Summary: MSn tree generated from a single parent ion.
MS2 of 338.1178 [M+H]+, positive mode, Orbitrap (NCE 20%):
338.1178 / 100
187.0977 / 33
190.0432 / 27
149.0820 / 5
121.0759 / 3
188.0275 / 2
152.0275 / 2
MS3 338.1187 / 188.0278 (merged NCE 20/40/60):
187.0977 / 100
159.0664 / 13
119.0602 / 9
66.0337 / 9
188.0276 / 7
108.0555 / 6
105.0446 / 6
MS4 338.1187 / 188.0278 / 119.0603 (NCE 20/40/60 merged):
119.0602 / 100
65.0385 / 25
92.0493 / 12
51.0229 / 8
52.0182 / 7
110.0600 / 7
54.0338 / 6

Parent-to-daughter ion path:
C16H16N7S+, minus C7H10N4 gives C9H6N3S+
State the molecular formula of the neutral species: C16H15N7S
Inferred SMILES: Cc1cc(NC2CN(c3ncnc4ccsc34)C2)n2nccc2n1
Which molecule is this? N-{5-methylpyrazolo[1,5-a]pyrimidin-7-yl}-1-{thieno[3,2-d]pyrimidin-4-yl}azetidin-3-amine
